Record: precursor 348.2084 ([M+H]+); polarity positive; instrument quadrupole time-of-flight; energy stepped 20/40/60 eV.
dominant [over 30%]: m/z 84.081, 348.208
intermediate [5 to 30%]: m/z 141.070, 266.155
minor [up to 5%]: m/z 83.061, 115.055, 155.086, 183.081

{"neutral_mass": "347.1998", "precursor_ion": "C22H26N3O+", "fragments": "266.155 C18H20NO+, 155.086 C12H11+, 141.070 C11H9+, 84.081 C5H10N+", "diagnostic_ions": "84.081 = tetrahydropyridinium (piperidine type)", "formula": "C22H25N3O", "rdbe": "12", "groups": "amide, benzene ring, piperidine, imidazole", "smiles": "C1CC(n2ccnc2C)CN(C(=O)CCc2ccc3ccccc3c2)C1"}
